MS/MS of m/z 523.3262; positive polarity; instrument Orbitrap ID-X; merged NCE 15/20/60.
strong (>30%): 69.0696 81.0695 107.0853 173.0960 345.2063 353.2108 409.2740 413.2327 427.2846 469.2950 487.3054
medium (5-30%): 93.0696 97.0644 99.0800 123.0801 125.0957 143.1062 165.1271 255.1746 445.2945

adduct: [M+H]+
formula: C29H46O8
groups: ester; ketone; alcohol; steroid-type tetracycle
smiles: CC(=O)OC1CC2C(=O)C=C3C(CCC4(C)C(C(C)(O)C(O)CCC(C)(C)O)CCC34O)C2(C)CC1O
name: 3-O-Acetyl-20-hydroxyecdysone
main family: Asteraceae
